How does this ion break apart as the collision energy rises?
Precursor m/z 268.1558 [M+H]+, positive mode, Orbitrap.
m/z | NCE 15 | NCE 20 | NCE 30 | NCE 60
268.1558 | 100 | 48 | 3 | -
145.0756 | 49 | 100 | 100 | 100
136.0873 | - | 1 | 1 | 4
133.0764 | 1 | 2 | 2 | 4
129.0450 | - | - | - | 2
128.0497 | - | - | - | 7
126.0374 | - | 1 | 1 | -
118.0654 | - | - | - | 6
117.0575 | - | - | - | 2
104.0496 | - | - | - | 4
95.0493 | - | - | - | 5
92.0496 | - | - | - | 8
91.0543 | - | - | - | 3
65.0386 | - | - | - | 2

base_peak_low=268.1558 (C15H18N5+); base_peak_high=145.0756 (C9H9N2+)
Question: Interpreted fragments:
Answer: 145.0756 C9H9N2+
Question: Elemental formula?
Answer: C15H17N5
Question: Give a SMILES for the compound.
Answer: Cc1cc(C)nc(NCc2nc3ccccc3n2C)n1
